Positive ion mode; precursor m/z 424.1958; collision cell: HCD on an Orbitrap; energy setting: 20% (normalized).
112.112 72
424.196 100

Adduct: [M+H]+
Formula: C20H24F3N5O2
Precursor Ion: C20H25F3N5O2+
Groups: amide, tertiary amine, benzene ring, piperidine, pyrazole, aryl fluoride
Smiles: CC1CCCCN1CC(=O)Nc1ccc(F)c(NC(=O)c2cnn(C)c2C(F)F)c1
